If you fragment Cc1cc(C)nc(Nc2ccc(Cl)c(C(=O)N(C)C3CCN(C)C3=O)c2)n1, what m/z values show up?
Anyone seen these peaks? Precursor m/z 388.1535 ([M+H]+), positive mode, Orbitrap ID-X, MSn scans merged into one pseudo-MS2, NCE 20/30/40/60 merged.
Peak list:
{"ions": {"155.0603": 9,"169.0761": 8,"196.0869": [36, "C12H10N3+"],"197.0947": [84, "C12H11N3+"],"217.0402": 12,"231.0560": 6,"232.0637": [100, "C12H11ClN3+"],"260.0584": [34, "C13H11ClN3O+"]}}
